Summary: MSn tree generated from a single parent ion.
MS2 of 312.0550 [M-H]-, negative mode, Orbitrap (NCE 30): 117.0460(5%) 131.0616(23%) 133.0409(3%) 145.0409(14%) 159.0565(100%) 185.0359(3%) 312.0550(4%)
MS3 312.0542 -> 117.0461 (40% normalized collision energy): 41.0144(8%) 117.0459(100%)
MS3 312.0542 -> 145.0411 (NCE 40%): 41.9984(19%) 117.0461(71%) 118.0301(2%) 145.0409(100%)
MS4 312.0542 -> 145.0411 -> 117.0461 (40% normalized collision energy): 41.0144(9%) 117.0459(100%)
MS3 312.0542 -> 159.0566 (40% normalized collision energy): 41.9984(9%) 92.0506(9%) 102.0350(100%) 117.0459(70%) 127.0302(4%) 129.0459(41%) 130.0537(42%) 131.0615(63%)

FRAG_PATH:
C16H11ClN3O2- -(C9H6ClNO2)-> C7H5N2-
C16H11ClN3O2- -(C8H6ClNO)-> C8H5N2O- -(CO)-> C7H5N2-
C16H11ClN3O2- -(C7H4ClNO)-> C9H7N2O-
formula: C16H12ClN3O2
smiles: C(=O)(Cn1c(=O)cnc2ccccc21)Nc1ccc(Cl)cc1
